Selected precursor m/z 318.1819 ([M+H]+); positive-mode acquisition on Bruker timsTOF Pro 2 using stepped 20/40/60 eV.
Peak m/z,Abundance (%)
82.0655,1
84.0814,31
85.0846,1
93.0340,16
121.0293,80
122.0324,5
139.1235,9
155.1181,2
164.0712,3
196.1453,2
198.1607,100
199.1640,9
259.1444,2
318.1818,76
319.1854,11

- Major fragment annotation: 198.1607 C10H20N3O+; 121.0293 C7H5O2+; 84.0814 C5H10N+
- Write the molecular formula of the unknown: C17H23N3O3
- functional_groups: amide, lactam, phenol, tertiary amine, benzene ring, piperazine
- Annotation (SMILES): CN1CCCC(N2CCN(C(=O)c3ccc(O)cc3)CC2)C1=O
- Give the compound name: 3-[4-(4-hydroxybenzoyl)piperazin-1-yl]-1-methylpiperidin-2-one
